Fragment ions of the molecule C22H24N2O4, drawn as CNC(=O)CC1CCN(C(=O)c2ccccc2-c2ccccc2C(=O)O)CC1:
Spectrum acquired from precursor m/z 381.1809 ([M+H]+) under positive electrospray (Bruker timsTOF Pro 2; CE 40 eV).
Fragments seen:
[
81.0705 (2) C6H9+
82.0660 (10) C5H8N+
83.0863 (18) C6H11+
98.0973 (3) C6H12N+
109.0655 (3) C7H9O+
124.0764 (5) C7H10NO+
126.0920 (22) C7H12NO+
140.1074 (33) C8H14NO+
152.0693 (12) C8H10NO2+
153.0705 (14) C12H9+
166.0869 (2) C9H12NO2+
181.0653 (100) C13H9O+
183.1133 (23) C9H15N2O2+
207.0450 (4) C14H7O2+
]
CCS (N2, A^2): 190.8
